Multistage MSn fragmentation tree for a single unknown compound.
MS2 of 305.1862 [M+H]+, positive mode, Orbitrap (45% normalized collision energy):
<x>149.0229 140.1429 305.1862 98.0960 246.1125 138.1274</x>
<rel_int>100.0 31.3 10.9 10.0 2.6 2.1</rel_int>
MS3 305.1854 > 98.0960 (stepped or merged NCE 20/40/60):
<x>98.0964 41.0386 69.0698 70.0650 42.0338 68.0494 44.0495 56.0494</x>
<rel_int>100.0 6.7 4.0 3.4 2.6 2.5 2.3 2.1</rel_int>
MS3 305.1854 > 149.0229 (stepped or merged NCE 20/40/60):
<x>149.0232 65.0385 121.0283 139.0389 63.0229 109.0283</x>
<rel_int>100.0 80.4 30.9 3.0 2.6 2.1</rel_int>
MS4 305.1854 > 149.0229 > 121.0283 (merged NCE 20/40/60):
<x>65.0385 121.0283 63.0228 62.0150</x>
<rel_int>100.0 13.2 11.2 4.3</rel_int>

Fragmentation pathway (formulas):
C17H25N2O3+ -(C11H13NO3)-> C6H12N+
C17H25N2O3+ -(C9H20N2)-> C8H5O3+ -(CO)-> C7H5O2+
formula: C17H24N2O3
smiles: CC(C)N1CCC(CNC(=O)c2ccc3c(c2)OCO3)CC1
